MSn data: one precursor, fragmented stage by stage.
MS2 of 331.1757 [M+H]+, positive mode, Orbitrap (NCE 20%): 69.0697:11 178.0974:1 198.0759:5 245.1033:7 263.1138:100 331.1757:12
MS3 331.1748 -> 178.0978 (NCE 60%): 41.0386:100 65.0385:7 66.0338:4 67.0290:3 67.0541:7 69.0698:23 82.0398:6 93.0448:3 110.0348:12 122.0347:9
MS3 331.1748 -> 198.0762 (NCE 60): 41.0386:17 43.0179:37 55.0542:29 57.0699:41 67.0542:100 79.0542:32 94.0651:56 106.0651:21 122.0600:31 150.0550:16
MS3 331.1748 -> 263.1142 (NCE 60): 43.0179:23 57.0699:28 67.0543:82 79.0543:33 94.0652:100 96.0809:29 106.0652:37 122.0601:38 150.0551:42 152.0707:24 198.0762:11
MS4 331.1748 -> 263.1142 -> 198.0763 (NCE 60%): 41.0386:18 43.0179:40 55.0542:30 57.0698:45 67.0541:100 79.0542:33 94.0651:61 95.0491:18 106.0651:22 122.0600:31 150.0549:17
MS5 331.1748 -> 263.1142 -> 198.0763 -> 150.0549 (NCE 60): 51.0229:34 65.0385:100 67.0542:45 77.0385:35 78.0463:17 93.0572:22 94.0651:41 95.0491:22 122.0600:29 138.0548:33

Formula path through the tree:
C17H23N4O3+ -(C8H11NO2)-> C9H12N3O+
C17H23N4O3+ -(C5H8)-> C12H15N4O3+
1. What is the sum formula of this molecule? C17H22N4O3
2. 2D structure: CC(C1CC1)n1nccc1NC(=O)c1coc(C2CCOCC2)n1
